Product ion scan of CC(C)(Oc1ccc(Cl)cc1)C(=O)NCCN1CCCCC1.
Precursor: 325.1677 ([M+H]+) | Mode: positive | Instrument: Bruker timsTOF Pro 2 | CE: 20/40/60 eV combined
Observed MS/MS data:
strong (>30%): 325.1684 [C17H26ClN2O2+] 198.1735 [C11H22N2O+] 98.0971 [C6H12N+] 113.0841 [C6H11NO+]
medium (5-30%): 98.0606 [C5H8NO+] 112.0760 [C6H10NO+] 240.0795 [C12H15ClNO2+]
weak (<5%): 112.1128 [C7H14N+] 197.1652 [C11H21N2O+]
